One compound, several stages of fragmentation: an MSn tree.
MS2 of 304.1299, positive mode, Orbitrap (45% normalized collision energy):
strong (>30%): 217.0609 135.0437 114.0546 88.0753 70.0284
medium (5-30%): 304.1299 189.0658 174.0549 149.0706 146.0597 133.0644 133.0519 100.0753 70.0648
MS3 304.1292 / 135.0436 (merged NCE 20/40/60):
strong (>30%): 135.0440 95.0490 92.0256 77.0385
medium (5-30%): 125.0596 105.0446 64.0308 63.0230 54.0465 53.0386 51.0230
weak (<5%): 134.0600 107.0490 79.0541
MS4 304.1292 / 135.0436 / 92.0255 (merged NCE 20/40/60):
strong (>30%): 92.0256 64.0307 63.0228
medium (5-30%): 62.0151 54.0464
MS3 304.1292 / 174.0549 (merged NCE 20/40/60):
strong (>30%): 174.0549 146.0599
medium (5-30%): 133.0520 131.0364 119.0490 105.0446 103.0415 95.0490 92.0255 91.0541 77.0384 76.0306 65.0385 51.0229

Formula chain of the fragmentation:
C15H18N3O4+, minus C5H10N2O2 gives C10H8NO2+
{"adduct": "[M+H]+", "formula": "C15H17N3O4", "smiles": "COc1ccc(-c2nnc(CC(=O)N3CCOCC3)o2)cc1", "name": "2-[5-(4-METHOXYPHENYL)-1,3,4-OXADIAZOL-2-YL]-1-(MORPHOLIN-4-YL)ETHAN-1-ONE"}
